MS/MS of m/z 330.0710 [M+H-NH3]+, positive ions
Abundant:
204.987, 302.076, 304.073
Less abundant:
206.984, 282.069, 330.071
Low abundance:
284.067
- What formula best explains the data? C15H17ClF2N2O3
- Molecule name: N-(1-carbamoylcyclopentyl)-5-chloro-2-(difluoromethoxy)-N-methylbenzamide
- Predicted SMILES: CN(C(=O)c1cc(Cl)ccc1OC(F)F)C1(C(N)=O)CCCC1
- Instrument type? Bruker timsTOF Pro 2
- CE: 20 eV
- Collision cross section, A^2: 166.3
